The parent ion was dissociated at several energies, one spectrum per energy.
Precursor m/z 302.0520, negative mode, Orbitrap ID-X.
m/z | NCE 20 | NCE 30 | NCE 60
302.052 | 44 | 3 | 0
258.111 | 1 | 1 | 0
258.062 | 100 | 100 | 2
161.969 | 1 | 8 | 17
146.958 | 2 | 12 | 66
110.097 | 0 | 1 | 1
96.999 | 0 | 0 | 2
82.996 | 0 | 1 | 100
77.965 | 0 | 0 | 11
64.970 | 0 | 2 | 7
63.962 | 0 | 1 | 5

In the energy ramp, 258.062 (C11H16NO2S2-) starts as the base peak and 82.996 (C4H3S-) ends as it.
ADDUCT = [M-H]-
FRAGMENTS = 258.062 C11H16NO2S2-, 161.969 C4H4NO2S2-, 146.958 C4H3O2S2-, 82.996 C4H3S-, 77.965 NO2S-
FORMULA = C12H17NO4S2
NAME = 3-(propan-2-yl)-1-(thiophene-2-sulfonyl)pyrrolidine-3-carboxylic acid
SMILES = CC(C)C1(C(=O)O)CCN(S(=O)(=O)c2cccs2)C1
